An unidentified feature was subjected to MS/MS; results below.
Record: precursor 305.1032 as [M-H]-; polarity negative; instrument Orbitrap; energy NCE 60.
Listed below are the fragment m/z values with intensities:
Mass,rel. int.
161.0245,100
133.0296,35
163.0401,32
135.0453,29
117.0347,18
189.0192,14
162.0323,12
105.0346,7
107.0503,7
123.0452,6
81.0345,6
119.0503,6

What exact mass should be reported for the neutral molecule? 306.1103. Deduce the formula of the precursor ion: C16H17O6-. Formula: C16H18O6. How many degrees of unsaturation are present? 8. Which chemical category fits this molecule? Organooxygen compounds / Carbonyl compounds. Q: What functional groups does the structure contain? lactone, ketone, phenol, benzene ring, epoxide. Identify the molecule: 10,11-Epoxycurvularin. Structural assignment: CC1CCCC2OC2C(=O)c2c(O)cc(O)cc2CC(=O)O1.
